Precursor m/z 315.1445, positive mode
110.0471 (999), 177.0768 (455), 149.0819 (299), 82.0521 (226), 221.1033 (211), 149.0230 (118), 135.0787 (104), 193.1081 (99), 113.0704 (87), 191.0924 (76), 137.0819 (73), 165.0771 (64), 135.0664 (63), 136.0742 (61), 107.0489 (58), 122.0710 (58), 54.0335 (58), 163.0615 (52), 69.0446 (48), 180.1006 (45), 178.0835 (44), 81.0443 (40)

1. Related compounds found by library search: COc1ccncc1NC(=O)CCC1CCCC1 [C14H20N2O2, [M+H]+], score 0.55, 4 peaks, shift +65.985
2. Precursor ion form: [M+H]+
3. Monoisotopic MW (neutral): 314.1379
4. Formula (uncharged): C16H18N4O3
5. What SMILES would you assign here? O=C(COc1ccccc1)Nc1cnc(N2CCOCC2)nc1
6. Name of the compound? N-[2-(MORPHOLIN-4-YL)PYRIMIDIN-5-YL]-2-PHENOXYACETAMIDE
7. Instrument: Orbitrap ID-X
8. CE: NCE 60%
